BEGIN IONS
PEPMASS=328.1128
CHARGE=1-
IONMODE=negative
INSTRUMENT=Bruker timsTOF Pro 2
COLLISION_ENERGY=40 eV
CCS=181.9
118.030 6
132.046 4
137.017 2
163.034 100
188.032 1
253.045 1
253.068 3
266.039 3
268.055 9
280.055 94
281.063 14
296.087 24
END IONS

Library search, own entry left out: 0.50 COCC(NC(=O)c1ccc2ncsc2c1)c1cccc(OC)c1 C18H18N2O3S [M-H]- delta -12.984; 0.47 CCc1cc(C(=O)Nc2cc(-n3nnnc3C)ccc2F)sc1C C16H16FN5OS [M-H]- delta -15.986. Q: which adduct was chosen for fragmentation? [M-H]-. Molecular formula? C17H19N3O2S. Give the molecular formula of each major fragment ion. 296.087 C16H14N3OS-, 280.055 C15H10N3OS-, 163.034 C8H7N2S-. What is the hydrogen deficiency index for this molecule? 10. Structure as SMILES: COCC(Nc1ncnc2scc(C)c12)c1cccc(OC)c1.
